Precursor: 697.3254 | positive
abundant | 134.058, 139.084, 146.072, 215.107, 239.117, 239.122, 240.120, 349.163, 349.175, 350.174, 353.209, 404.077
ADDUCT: [2M+H]+
FORMULA: C20H20N4O2
SMILES: n1oc(C2CC2)nc1CNc1cccc(C(=O)N(C)c2ccccc2)c1
NAME: 3-{[(5-cyclopropyl-1,2,4-oxadiazol-3-yl)methyl]amino}-N-methyl-N-phenylbenzamide
INSTRUMENT: Bruker timsTOF Pro 2
COLLISION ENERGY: stepped 20/40/60 eV
CCS: 248.0
